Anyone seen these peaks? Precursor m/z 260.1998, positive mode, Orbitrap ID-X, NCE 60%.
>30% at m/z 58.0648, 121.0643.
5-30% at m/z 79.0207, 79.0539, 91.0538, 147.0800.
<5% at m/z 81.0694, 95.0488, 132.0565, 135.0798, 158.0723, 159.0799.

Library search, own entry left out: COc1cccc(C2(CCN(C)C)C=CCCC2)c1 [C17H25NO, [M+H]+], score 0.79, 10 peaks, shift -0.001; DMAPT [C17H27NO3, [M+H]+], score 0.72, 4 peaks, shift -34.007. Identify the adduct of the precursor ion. [M+H-H2O]+. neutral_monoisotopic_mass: 277.2042. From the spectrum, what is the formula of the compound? C17H27NO2. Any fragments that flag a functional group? 91.0538 = benzyl/tropylium; 58.0648 = dimethyliminium. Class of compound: Benzenoids > Phenol ethers > Anisoles. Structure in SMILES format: COc1ccc(C(CN(C)C)C2(O)CCCCC2)cc1. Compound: venlafaxine.
